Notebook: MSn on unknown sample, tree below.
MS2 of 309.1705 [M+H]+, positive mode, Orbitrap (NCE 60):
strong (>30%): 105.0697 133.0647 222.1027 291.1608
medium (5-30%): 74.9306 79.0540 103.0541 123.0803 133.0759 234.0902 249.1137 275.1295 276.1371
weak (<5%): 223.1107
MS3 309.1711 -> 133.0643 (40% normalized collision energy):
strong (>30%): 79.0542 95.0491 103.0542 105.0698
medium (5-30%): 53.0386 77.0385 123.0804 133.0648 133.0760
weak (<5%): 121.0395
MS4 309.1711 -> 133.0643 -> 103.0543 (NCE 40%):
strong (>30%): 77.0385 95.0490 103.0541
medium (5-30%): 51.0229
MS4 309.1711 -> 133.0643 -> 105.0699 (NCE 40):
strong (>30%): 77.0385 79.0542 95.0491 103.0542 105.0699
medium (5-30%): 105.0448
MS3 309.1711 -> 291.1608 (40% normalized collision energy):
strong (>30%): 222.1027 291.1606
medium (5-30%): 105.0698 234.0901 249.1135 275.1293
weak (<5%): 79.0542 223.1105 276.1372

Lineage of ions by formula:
C18H21N4O+ -(C9H12N4)-> C9H9O+ -(CH2O)-> C8H7+
C18H21N4O+ -(C9H12N4)-> C9H9O+ -(CO)-> C8H9+
C18H21N4O+ -(H2O)-> C18H19N4+
{"formula": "C18H20N4O", "smiles": "Cc1ccc(C(=O)Nc2cccn3nc(C(C)C)nc23)cc1C", "name": "3,4-DIMETHYL-N-[2-(PROPAN-2-YL)-[1,2,4]TRIAZOLO[1,5-A]PYRIDIN-8-YL]BENZAMIDE"}
